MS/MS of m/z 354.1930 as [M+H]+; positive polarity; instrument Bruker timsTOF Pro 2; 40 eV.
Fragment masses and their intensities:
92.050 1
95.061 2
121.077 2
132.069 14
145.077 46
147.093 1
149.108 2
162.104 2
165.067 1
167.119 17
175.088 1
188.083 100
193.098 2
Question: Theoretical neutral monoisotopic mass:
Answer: 353.1852
Question: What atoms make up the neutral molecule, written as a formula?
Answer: C19H23N5O2
Question: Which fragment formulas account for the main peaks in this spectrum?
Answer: 188.083 C10H10N3O+; 167.119 C9H15N2O+; 145.077 C9H9N2+; 132.069 C8H8N2+
Question: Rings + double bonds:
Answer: 11
Question: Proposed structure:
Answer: c1(C2OCCCC2C(=O)NCCc2nc3ccccc3[nH]2)ccnn1C
